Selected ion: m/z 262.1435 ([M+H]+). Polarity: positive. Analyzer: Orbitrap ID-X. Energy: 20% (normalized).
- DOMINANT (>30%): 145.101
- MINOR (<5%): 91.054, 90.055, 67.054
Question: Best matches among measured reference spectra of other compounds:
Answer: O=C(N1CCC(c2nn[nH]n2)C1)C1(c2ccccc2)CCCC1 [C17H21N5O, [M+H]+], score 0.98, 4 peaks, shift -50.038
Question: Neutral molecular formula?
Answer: C15H19NO3
Question: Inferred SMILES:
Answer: C1CCC(C(=O)N(C)CC(=O)O)(c2ccccc2)C1
Question: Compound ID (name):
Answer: 2-[N-methyl-1-(1-phenylcyclopentyl)formamido]acetic acid
